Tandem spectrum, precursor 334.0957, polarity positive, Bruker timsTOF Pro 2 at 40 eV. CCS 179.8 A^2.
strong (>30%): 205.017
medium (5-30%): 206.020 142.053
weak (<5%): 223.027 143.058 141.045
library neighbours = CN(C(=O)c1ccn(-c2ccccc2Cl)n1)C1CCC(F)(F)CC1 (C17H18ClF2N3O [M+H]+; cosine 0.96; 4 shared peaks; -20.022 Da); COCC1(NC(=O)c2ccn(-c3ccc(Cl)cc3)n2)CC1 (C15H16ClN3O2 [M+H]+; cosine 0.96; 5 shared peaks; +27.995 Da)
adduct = [M+H]+
formula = C16H16ClN3O3
smiles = CC1(C(=O)O)CCN(C(=O)c2ccn(-c3cccc(Cl)c3)n2)C1
